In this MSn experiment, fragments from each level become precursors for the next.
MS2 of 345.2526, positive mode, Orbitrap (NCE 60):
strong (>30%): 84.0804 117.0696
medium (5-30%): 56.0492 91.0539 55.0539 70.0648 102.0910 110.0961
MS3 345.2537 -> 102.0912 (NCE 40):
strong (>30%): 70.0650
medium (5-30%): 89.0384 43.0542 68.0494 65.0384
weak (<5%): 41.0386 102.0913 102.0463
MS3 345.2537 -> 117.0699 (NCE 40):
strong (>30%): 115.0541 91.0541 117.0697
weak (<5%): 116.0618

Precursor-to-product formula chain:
C21H33N2O2+ -(C16H21NO)-> C5H12NO+
C21H33N2O2+ -(C12H24N2O2)-> C9H9+
Which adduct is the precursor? [M+H]+. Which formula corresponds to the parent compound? C21H32N2O2. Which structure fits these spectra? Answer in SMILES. COC1CCN(C2CCN(C(=O)CCCCc3ccccc3)CC2)C1.
